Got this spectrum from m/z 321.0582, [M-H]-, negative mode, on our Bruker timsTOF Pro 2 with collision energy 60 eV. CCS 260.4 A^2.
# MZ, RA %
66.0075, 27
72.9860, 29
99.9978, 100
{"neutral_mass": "322.0655", "candidate_formulas": "C14H15ClN4OS (-0.1 ppm), C13H15N4O2PS (+0.4 ppm), C10H14N2O10 (+2.0 ppm), C11H16ClFN4O2S (-3.7 ppm), C10H10F4N6S (+9.6 ppm); 92 CHNOPSFCl formulas within 10 ppm", "formula": "C14H15ClN4OS", "precursor_ion": "C14H14ClN4OS-", "smiles": "O=C(Nc1nncs1)NC(c1ccc(Cl)cc1)C1CCC1"}
